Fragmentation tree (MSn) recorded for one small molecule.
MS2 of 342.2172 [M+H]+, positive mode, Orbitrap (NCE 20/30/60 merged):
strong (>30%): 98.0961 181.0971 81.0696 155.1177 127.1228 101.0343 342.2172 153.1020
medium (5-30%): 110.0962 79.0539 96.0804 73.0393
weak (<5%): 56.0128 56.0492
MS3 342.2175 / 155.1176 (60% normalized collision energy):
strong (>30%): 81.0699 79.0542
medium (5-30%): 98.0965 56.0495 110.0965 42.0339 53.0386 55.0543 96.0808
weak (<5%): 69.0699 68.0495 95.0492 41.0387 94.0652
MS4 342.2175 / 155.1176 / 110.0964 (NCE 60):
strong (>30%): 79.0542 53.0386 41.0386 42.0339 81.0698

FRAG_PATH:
C20H28N3O2+, minus C12H13NO gives C8H15N2O+, minus CH3NO gives C7H12N+
- What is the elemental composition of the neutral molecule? C20H27N3O2
- SMILES: CC1(CNC(=O)N2CC(=O)NC3CCCCC32)Cc2ccccc2C1
- Assigned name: N-[(2-methyl-2,3-dihydro-1H-inden-2-yl)methyl]-3-oxo-decahydroquinoxaline-1-carboxamide
